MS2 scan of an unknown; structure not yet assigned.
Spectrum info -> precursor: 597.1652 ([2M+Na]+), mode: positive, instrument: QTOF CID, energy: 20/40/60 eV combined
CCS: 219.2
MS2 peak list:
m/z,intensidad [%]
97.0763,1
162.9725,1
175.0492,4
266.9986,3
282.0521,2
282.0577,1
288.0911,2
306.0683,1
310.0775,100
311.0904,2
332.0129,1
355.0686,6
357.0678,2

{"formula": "C12H12F3N3O2", "smiles": "Cc1ccn(CC(=O)N(C)CC(F)(F)F)c(=O)c1C#N", "name": "2-(3-cyano-4-methyl-2-oxo-1,2-dihydropyridin-1-yl)-N-methyl-N-(2,2,2-trifluoroethyl)acetamide"}
